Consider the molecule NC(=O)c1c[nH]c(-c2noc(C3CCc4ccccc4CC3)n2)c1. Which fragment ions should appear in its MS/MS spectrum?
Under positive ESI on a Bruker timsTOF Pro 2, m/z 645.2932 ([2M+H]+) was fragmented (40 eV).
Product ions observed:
m=145.1018 i=17 "C11H13+"
m=151.0623 i=4 "C6H7N4O+"
m=173.0969 i=3
m=280.1452 i=6 "C17H18N3O+"
m=323.1509 i=100 "C18H19N4O2+"
CCS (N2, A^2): 266.9
